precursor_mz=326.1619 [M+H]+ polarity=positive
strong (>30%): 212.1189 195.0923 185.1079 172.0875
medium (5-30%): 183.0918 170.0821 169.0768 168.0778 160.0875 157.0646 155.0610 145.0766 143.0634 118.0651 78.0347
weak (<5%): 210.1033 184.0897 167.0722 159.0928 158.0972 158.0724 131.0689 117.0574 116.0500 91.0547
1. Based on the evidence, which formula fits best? C17H19N5O2
2. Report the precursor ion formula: C17H20N5O2+
3. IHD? 11
4. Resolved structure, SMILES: n1cnc2ccc(C)cc2c1N1CC(O)C(Oc2cnn(C)c2)C1
5. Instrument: Bruker timsTOF Pro 2
6. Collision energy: 60 eV
7. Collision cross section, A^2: 181.2
